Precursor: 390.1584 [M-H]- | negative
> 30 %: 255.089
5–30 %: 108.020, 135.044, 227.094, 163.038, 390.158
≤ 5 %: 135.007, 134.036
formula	C21H21N5O3
precursor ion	C21H20N5O3-
smiles	COc1ccccc1N1CC(C(=O)Nc2cnn(Cc3ccncc3)c2)CC1=O
instrument	Bruker timsTOF Pro 2
collision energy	20/40/60 eV combined
ccs	214.9
